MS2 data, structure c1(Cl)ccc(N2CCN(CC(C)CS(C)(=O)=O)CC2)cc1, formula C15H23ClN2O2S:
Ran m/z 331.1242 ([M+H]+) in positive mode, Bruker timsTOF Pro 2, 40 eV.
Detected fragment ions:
idx,m/z,I %,assignment
1,81.0016,75,CH5O2S+
2,112.1127,5,C7H14N+
3,118.0664,8,C8H8N+
4,119.0738,29,C8H9N+
5,135.0481,57,C5H11O2S+
6,138.0115,9,C7H5ClN+
7,145.0897,2,C10H11N+
8,154.0430,100,C8H9ClN+
9,166.0425,35,C9H9ClN+
10,168.0591,3,C9H11ClN+
11,175.1236,5,C11H15N2+
12,178.0905,45,C7H16NO2S+
13,181.0534,3,C9H10ClN2+
14,194.0611,38,
15,196.0771,9,
16,197.0845,7,C10H14ClN2+
17,209.0847,65,C11H14ClN2+
18,237.1166,4,C13H18ClN2+
19,251.1322,7,C14H20ClN2+
20,331.1252,55,C15H24ClN2O2S+
